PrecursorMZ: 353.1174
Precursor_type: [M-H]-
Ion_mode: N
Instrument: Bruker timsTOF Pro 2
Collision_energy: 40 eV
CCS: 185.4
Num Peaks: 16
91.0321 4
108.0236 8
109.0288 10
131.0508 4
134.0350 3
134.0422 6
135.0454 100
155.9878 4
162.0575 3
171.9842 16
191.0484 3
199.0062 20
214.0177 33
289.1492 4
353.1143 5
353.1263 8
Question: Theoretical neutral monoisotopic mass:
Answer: 354.1249
Question: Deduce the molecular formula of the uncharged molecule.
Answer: C16H22N2O5S
Question: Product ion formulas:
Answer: 214.0177 C8H8NO4S-; 199.0062 C8H7O4S-; 135.0454 C8H7O2-
Question: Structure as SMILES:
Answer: O1CCOc2cccc(S(=O)(=O)NCC3CN(C4CC4)CCO3)c21
